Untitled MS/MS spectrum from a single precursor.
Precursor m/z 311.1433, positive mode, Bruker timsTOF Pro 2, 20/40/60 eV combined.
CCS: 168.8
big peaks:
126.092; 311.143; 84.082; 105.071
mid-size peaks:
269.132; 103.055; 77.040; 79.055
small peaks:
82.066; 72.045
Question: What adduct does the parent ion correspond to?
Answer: [M+H]+
Question: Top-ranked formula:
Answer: C15H22N2O3S
Question: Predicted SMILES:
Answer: CC(=O)N1CCC(NS(=O)(=O)CCc2ccccc2)CC1
